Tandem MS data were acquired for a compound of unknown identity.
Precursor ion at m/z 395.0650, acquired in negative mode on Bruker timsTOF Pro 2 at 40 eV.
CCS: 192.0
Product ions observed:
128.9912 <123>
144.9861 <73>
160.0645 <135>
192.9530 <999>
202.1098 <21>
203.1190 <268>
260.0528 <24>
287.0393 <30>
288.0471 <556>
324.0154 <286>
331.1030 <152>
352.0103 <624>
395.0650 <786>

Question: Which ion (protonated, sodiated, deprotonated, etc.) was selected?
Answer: [M-H]-
Question: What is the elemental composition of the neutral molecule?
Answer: C18H18ClFN2O3S
Question: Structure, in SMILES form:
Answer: CCCN1C(=O)CCc2cc(NS(=O)(=O)c3ccc(Cl)c(F)c3)ccc21
Question: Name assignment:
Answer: 4-chloro-3-fluoro-N-(2-oxo-1-propyl-1,2,3,4-tetrahydroquinolin-6-yl)benzene-1-sulfonamide
